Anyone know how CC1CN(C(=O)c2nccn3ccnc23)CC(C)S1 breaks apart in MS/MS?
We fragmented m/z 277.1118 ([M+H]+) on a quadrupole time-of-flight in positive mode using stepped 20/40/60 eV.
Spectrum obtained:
{64.0184, 37}|{91.0292, 132}|{93.0448, 54}|{118.0405, 877}|{120.0561, 614}|{130.0691, 40}|{145.0515, 46}|{146.0355, 121}|{148.0515, 27}|{148.0875, 30}|{185.0830, 33}|{203.0930, 31}|{277.1124, 999}
